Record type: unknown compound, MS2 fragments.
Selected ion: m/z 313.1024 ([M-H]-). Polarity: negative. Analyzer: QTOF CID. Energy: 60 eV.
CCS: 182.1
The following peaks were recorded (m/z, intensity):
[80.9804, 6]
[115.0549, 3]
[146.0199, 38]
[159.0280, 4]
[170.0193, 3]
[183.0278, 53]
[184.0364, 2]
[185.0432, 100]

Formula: C17H18N2O2S
Groups: amide; benzene ring; thiophene
Smiles: c12ccccc1-c1sc(C(=O)NCCNC(C)=O)cc1CC2
